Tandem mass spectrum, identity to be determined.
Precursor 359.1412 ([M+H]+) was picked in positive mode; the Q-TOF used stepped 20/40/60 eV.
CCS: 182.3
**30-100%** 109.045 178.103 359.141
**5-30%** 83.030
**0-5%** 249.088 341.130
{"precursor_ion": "C19H20FN2O4+", "fragments": "341.130 C19H18FN2O3+; 178.103 C11H13FN+; 109.045 C7H6F+", "diagnostic_ions": "109.045 = fluorobenzyl", "formula": "C19H19FN2O4", "smiles": "c1cc(F)ccc1CN1CCCC1C(=O)Nc1ccc(O)c(C(=O)O)c1"}
